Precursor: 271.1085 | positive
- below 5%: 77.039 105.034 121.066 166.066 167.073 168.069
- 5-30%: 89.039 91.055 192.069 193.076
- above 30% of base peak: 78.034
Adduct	[M+H]+
Neutral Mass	270.1004
Candidate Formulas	C12H15FN2O4 (-1.3 ppm), C15H14N2O3 (+2.9 ppm), C10H23ClN2S2 (+7.8 ppm); 28 CHNOPSFCl formulas within 10 ppm
Formula	C15H14N2O3
Precursor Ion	C15H15N2O3+
Fragments	193.076 C13H9N2+; 192.069 C13H8N2+; 91.055 C7H7+; 89.039 C7H5+; 78.034 C5H4N+
Diagnostic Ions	105.034 = benzoyl, 77.039 = phenyl
Groups	ester; amide; methoxy; benzene ring; pyridine
Smiles	COC(=O)c1ccc(C)c(NC(=O)c2ccccn2)c1
Name	methyl 4-methyl-3-(pyridine-2-amido)benzoate
Instrument	Bruker timsTOF Pro 2
Collision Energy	60 eV
Ccs	165.3
